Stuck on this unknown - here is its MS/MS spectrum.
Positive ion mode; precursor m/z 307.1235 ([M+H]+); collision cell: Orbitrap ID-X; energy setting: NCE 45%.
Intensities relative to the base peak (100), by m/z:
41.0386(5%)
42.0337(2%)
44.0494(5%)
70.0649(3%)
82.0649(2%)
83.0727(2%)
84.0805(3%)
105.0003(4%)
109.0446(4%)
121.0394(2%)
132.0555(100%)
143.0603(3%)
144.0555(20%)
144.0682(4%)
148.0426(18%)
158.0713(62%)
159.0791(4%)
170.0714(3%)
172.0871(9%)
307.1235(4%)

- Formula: C14H18N4O2S
- What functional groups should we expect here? aniline nitrogen, nitrile, sulfonamide, pyridine
- Can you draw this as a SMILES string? CN(CC1CN(c2cccc(C#N)n2)C1)S(=O)(=O)C1CC1
